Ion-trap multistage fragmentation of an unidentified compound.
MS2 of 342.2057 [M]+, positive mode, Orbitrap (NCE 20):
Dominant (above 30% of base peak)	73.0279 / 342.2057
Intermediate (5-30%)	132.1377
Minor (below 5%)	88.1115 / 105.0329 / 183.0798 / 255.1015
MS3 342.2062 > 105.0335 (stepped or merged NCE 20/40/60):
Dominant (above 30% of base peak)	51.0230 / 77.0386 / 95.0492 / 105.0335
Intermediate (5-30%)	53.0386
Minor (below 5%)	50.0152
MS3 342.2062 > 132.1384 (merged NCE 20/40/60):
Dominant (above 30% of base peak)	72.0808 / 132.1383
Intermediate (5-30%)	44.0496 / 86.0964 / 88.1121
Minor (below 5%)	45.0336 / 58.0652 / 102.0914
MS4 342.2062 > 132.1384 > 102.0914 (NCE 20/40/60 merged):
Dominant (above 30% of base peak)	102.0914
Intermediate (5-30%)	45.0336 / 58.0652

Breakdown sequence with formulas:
C21H28NO3+ -(C14H23NO2)-> C7H5O+
C21H28NO3+ -(C14H10O2)-> C7H18NO+ -(C2H6)-> C5H12NO+
formula	C21H28NO3+
class	Diphenylmethanes
smiles	CC[N+](C)(CC)CCOC(=O)C(O)(c1ccccc1)c1ccccc1
name	Methylbenactyzium
